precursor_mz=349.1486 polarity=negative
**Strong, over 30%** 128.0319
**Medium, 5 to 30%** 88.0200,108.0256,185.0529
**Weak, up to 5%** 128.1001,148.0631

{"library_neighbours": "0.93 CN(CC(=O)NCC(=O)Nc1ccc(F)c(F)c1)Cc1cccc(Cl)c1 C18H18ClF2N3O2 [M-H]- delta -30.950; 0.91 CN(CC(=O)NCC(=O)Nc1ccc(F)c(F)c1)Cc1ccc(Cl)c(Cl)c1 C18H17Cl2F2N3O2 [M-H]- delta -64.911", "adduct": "[M-H]-", "formula": "C17H20F2N4O2", "fragments": "185.0529 C8H7F2N2O-, 128.0319 C6H4F2N-, 108.0256 C6H3FN-", "groups": "amide; benzene ring; pyrazole; aryl fluoride", "smiles": "Cc1nn(C)c(C)c1CCC(=O)NCC(=O)Nc1ccc(F)c(F)c1", "instrument": "Bruker timsTOF Pro 2", "collision_energy": "60 eV", "ccs": "179.9"}
